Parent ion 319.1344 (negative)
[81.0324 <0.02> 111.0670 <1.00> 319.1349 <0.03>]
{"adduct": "[M-H]-", "neutral_mass": "320.1419", "candidate_formulas": "C14H20N6OS (-0.8 ppm), C13H24N2O5S (+3.4 ppm), C18H24O3S (-9.2 ppm); 44 CHNOPSFCl formulas within 10 ppm", "formula": "C14H20N6OS", "precursor_ion": "C14H19N6OS-", "smiles": "CN(Cc1nnc[nH]1)C(=O)Nc1ncc(C2CCCCC2)s1", "instrument": "Bruker timsTOF Pro 2", "collision_energy": "20 eV", "ccs": "193.3"}
